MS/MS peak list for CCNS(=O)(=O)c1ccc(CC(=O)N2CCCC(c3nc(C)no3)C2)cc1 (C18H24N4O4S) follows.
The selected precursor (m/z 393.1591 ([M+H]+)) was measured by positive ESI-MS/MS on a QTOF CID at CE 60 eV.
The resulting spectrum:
s (30-100%): 134.0968, 139.0870
m (5-30%): 82.0658, 84.0814, 89.0393, 106.0657, 107.0495, 117.0340, 119.0734, 132.0448, 168.1133
CCS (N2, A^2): 188.8
